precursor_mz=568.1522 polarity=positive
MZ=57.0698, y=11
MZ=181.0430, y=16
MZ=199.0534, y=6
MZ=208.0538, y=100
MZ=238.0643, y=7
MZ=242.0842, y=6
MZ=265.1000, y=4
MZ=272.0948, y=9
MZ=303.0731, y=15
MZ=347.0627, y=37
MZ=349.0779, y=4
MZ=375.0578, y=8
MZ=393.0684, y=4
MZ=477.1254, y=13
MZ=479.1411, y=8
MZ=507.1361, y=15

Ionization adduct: [M+H]+. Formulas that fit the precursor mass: C22H24F3N9O2S2 (+0.5 ppm), C23H29N5O8S2 (-1.5 ppm), C31H25N3O6S (-2.6 ppm); 328 CHNOPSFCl formulas within 5 ppm. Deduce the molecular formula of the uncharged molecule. C23H29N5O8S2. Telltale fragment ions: 57.0698 = butyl cation. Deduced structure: CCC=C(C(=O)NC1C(=O)N2C(C(=O)OCOC(=O)C(C)(C)C)=C(COC(N)=O)CSC12)c1csc(N)n1. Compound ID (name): Cefcapene pivoxil. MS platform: Orbitrap ID-X. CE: 20% (normalized).
